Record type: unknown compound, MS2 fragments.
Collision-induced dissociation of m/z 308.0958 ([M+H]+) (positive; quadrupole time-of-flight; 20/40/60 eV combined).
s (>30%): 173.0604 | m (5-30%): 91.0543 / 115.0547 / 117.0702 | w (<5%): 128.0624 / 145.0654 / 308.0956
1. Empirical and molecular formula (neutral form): C15H17NO4S
2. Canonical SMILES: c12cc(C)ccc1c(C)c(C(=O)NC1CCS(=O)(=O)C1)o2
